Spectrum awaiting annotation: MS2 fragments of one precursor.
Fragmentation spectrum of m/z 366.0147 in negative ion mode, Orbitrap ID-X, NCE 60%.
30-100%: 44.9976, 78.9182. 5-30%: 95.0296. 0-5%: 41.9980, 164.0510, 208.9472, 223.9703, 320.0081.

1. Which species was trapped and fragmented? [M+HCOO]-
2. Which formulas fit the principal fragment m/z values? 95.0296 C6H4F-; 78.9182 Br-
3. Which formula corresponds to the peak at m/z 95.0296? C6H4F-
4. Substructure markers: 78.9182 = bromide
5. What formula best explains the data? C15H13BrFNO
6. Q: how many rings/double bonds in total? 9
7. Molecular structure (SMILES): CC(NC(=O)c1ccc(F)cc1)c1ccc(Br)cc1
8. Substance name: N-[1-(4-bromophenyl)ethyl]-4-fluorobenzamide
